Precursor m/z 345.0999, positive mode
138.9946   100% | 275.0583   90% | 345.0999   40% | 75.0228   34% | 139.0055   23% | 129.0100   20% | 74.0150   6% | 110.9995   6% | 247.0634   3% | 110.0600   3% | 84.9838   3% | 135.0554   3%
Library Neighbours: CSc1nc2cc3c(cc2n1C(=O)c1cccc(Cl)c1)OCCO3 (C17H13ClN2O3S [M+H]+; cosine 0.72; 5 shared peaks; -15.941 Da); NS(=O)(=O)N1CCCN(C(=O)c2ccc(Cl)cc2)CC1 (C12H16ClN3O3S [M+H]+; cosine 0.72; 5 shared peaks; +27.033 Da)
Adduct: [M+H]+
Formula: C18H17ClN2O3
Fragments: 275.0583 C14H12ClN2O2+, 247.0634 C13H12ClN2O+, 138.9946 C7H4ClO+, 110.9995 C6H4Cl+, 75.0228 C6H3+, 74.0150 C6H2+
Smiles: CC1(C)COc2cc(NC(=O)c3cccc(Cl)c3)ccc2NC1=O
Instrument: Orbitrap ID-X, MSn scans merged into one pseudo-MS2
Collision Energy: merged NCE 20/30/40/60
